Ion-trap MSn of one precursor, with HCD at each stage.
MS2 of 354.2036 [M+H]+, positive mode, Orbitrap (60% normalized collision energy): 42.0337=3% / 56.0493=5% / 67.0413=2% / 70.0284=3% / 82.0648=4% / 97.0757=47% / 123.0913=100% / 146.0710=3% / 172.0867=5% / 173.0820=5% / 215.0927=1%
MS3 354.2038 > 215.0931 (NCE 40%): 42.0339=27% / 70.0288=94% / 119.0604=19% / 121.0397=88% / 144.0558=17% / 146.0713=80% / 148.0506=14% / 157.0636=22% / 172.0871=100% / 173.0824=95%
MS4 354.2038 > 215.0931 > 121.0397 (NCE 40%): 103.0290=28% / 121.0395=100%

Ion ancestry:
C18H24N7O+ -(C7H13N3)-> C11H11N4O+
Neutral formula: C18H23N7O
Molecular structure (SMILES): c1(C#N)ccc(N2CCN(C(=O)NC(C)c3cnn(C)c3C)CC2)nc1
